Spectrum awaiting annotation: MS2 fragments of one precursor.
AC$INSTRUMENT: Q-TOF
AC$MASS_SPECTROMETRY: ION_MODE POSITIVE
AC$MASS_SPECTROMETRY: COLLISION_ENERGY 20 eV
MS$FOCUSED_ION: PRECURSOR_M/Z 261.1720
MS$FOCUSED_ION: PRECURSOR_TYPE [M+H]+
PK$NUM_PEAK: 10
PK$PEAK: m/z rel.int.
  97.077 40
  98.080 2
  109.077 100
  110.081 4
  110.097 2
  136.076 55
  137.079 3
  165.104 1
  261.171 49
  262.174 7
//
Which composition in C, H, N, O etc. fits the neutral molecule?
C14H20N4O
Structural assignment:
C(=O)(NCc1cnn(C)c1C)c1cc[nH]c1C(C)C
